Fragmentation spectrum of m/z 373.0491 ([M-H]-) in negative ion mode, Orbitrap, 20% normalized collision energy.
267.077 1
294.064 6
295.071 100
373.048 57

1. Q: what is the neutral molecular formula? C17H14N2O6S
2. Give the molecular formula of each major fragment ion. 295.071 C16H11N2O4-; 294.064 C16H10N2O4-
3. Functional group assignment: aniline nitrogen; sulfonamide; benzene ring
4. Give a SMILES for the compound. CS(=O)(=O)Nc1cc2occ(NC=O)c(=O)c2cc1Oc1ccccc1
5. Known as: Iguratimod
